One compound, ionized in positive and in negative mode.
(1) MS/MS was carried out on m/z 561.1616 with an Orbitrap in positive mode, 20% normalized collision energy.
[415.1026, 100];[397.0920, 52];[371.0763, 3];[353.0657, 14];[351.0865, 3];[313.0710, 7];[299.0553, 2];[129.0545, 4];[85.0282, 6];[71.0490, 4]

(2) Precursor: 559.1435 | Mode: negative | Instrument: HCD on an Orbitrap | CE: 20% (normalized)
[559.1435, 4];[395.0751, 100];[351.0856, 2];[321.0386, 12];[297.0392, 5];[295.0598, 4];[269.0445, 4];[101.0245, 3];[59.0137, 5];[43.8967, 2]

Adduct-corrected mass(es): 560.1543 from 561.1616 as [M+H]+; 560.1508 from 559.1435 as [M-H]-.
- From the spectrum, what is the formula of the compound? C27H28O13
- What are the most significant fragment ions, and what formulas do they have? from the [M-H]- precursor, 395.0751 C21H15O8-, 321.0386 C18H9O6-, 297.0392 C16H9O6-, 269.0445 C15H9O5-, 59.0137 C2H3O2-
- Structural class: Phenylpropanoids and polyketides > Flavonoids > Flavonoid glycosides
- Write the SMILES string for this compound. CC1OC(c2c(O)cc3oc(-c4ccc(O)cc4)cc(=O)c3c2O)C(OC2OC(C)C(O)C(O)C2O)C(O)C1=O
- Producer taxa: Zea mays
